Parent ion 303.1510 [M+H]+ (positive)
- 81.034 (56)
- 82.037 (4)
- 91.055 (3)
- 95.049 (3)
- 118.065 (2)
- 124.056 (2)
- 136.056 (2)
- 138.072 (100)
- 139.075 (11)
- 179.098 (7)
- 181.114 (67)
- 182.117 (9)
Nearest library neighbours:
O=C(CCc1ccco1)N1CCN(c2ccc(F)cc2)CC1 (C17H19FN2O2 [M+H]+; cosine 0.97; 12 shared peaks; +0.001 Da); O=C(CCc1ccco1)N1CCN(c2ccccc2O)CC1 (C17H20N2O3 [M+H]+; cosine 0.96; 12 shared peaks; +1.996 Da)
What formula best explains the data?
C17H19FN2O2
Write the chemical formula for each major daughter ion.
181.114 C10H14FN2+, 138.072 C8H9FN+, 81.034 C5H5O+
Compound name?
1-[4-(2-fluorophenyl)piperazin-1-yl]-3-(furan-2-yl)propan-1-one
Identify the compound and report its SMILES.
O=C(CCc1ccco1)N1CCN(c2ccccc2F)CC1
Which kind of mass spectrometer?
Bruker timsTOF Pro 2
Energy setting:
40 eV
Collision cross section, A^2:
171.2
